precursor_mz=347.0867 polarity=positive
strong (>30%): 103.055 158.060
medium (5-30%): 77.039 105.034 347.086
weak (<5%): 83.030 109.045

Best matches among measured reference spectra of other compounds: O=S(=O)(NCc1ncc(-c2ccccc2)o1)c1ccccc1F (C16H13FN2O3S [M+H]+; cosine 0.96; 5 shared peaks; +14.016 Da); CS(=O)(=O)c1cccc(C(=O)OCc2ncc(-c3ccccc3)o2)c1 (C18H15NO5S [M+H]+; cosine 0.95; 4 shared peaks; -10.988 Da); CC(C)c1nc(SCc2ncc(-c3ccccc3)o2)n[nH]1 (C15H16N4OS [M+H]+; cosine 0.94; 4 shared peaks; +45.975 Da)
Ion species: [M+H]+
Enter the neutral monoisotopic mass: 346.0787
Formula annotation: C17H15FN2O3S
Substructure-indicative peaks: 109.045 = fluorobenzyl; 77.039 = phenyl
Name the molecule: 5-fluoro-2-methyl-N-[(5-phenyl-1,3-oxazol-2-yl)methyl]benzene-1-sulfonamide
Can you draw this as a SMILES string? Cc1ccc(F)cc1S(=O)(=O)NCc1ncc(-c2ccccc2)o1
Instrument: Bruker timsTOF Pro 2
Energy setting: 20/40/60 eV combined
Collision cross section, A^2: 181.9
